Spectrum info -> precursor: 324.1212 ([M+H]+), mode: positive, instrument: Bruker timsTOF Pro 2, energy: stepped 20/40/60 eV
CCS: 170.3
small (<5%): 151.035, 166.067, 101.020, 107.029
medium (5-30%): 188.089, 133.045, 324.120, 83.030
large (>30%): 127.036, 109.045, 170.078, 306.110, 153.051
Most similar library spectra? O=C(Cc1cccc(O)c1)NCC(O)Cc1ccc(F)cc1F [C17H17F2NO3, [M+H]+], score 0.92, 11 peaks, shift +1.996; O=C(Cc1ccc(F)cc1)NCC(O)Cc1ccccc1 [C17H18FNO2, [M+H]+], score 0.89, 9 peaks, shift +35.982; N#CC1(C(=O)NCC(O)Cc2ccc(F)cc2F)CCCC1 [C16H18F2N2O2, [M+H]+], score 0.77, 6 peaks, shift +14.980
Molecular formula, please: C17H16F3NO2
Best-matching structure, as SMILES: c1cc(CC(O)CNC(=O)Cc2ccccc2F)c(F)cc1F
State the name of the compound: N-[3-(2,4-difluorophenyl)-2-hydroxypropyl]-2-(2-fluorophenyl)acetamide
